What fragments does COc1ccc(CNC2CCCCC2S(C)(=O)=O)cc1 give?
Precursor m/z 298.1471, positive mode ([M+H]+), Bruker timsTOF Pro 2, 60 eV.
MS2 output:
Strong [30-100%]: 121.0651 [C8H9O+]
Medium [5-30%]: 77.0392 [C6H5+], 91.0549 [C7H7+], 78.0469 [C6H6+], 106.0417 [C7H6O+]
Ion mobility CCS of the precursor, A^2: 168.7
